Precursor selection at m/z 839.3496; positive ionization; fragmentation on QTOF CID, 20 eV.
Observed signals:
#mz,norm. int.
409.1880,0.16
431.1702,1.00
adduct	[2M+Na]+
formula	C22H24N4O4
